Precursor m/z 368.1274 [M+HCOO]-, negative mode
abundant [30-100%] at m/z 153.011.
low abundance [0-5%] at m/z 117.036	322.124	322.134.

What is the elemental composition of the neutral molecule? C17H22ClNO3. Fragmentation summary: 322.124 C17H21ClNO3-, 153.011 C8H6ClO-. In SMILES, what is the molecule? CC1CC(CCNC(=O)C2COc3ccc(Cl)cc32)CCO1. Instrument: Bruker timsTOF Pro 2. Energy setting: 40 eV. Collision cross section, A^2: 186.1.
